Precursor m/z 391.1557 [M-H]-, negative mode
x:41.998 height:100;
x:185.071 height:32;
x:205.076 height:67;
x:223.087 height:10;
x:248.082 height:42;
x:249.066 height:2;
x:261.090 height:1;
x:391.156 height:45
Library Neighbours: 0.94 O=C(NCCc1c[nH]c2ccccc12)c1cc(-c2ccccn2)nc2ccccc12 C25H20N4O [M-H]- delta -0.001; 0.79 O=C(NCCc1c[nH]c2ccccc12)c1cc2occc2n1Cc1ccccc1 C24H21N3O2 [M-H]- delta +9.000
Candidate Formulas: C15H26FN4O5P (+1.3 ppm), C13H28F3N4O2PS (+1.8 ppm), C25H20N4O (-1.9 ppm); 60 CHNOPSFCl formulas within 5 ppm
Formula: C25H20N4O
Precursor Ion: C25H19N4O-
Fragments: 248.082 C15H10N3O-; 205.076 C14H9N2-; 41.998 CNO-
Diagnostic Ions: 41.998 = cyanate
Smiles: O=C(NCCc1c[nH]c2ccccc12)c1cc(-c2cccnc2)nc2ccccc12
Instrument: Orbitrap ID-X
Collision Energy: 30% (normalized)
